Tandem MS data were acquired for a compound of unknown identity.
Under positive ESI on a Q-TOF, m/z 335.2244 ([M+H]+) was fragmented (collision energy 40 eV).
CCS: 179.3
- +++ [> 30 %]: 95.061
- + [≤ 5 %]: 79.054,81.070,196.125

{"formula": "C18H27FN4O", "smiles": "CN(CC1CC(F)CN1Cc1ccnn1C)C(=O)C1CC1C1CC1"}
